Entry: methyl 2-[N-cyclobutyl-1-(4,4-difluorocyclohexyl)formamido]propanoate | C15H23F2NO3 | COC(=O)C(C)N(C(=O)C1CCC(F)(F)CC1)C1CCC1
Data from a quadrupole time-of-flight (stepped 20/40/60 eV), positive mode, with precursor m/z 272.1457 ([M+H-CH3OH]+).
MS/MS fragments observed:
98.097, 100 C6H12N+; 99.062, 32; 119.067, 29 C6H9F2+; 147.061, 15; 244.150, 10 C13H20F2NO+; 272.145, 83 C14H20F2NO2+
